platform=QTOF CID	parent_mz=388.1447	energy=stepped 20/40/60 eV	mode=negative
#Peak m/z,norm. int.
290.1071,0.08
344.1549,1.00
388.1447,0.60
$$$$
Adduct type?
[M-H]-
Calculate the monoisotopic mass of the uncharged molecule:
389.1506
Formula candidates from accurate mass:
C20H24ClN3O3 (+3.5 ppm), C10H21F6N5O4 (+5.7 ppm), C16H25F5NO2P (-6.0 ppm), C15H24ClF4N3O2 (+6.8 ppm); 106 CHNOPSFCl formulas within 10 ppm
Empirical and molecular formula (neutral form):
C20H24ClN3O3
Neutral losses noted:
CO2 (carbon dioxide) to 344.1549
IHD?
10
Library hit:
2-chloro-4-({4-[(3-cyclobutyl-1,2,4-oxadiazol-5-yl)methyl]piperidin-1-yl}methyl)benzoic acid
Which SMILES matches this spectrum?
O=C(O)c1ccc(CN2CCC(Cc3nc(C4CCC4)no3)CC2)cc1Cl
